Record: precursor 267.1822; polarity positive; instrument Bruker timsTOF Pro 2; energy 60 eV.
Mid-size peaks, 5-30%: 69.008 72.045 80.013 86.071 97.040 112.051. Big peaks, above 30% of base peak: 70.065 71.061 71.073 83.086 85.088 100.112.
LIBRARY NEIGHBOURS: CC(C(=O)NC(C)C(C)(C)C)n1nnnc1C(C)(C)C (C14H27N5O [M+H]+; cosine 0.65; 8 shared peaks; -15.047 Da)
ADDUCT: [M+H]+
CANDIDATE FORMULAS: C13H22N4O2 (+2.4 ppm), C11H27N2O3P (-3.8 ppm), C12H26O6 (+7.5 ppm); 6 CHNOPSFCl formulas within 10 ppm
FORMULA: C13H22N4O2
FRAGMENTS: 100.112 C6H14N+; 86.071 C3H8N3+; 85.088 C5H11N+; 83.086 C6H11+; 80.013 C4H2NO+; 71.073 C4H9N+; 71.061 C3H7N2+; 70.065 C4H8N+
RDBE: 5
SMILES: CC(C)C1(NC(=O)CCc2nc(N(C)C)no2)CC1
NAME: 3-[3-(dimethylamino)-1,2,4-oxadiazol-5-yl]-N-[1-(propan-2-yl)cyclopropyl]propanamide
